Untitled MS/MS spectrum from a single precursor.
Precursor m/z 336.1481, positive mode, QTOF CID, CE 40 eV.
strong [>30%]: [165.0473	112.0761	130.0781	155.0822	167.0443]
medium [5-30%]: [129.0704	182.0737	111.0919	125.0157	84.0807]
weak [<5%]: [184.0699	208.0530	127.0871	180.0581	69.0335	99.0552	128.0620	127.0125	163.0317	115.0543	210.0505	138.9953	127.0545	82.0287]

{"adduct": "[M+H]+", "neutral_mass": "335.1401", "precursor_ion": "C17H23ClN3O2+", "fragments": "182.0737 C10H13ClN+, 165.0473 C10H10Cl+, 155.0822 C7H11N2O2+, 130.0781 C10H10+, 129.0704 C10H9+, 125.0157 C7H6Cl+, 112.0761 C6H10NO+, 111.0919 C6H11N2+", "diagnostic_ions": "125.0157 = chlorobenzyl", "formula": "C17H22ClN3O2", "rdbe": "8", "groups": "lactam; urea; benzene ring; pyrrolidine; aryl chloride", "smiles": "O=C1CCCN1CCNC(=O)N1CCCC1c1cccc(Cl)c1"}
